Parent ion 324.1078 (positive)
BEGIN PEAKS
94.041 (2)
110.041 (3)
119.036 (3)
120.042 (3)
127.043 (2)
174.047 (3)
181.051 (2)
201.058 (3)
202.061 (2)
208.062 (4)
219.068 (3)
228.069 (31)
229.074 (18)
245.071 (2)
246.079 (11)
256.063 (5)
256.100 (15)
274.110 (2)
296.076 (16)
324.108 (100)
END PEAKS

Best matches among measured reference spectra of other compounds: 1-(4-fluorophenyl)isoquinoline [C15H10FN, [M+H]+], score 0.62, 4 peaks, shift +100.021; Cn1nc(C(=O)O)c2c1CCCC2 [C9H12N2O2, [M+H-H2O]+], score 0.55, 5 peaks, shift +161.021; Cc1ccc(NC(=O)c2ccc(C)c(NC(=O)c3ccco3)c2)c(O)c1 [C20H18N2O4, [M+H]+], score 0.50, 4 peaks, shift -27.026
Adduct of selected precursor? [M+H]+
What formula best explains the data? C14H12F3N5O
Exercise: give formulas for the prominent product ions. 296.076 C12H9F3N5O+, 256.100 C13H11FN5+, 256.063 C12H7FN5O+, 246.079 C11H9FN5O+, 228.069 C11H7FN5+, 110.041 C6H5FN+
Which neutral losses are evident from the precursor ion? C2H4 (ethylene) to 296.076
Identify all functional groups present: aniline nitrogen, benzene ring, imidazole, pyrimidine, aryl fluoride
What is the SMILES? c1(OC(F)F)ccc(Nc2ncnc3c2ncn3CC)cc1F
Can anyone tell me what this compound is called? N-[4-(difluoromethoxy)-3-fluorophenyl]-9-ethyl-9H-purin-6-amine
Instrument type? Bruker timsTOF Pro 2
CE: stepped 20/40/60 eV
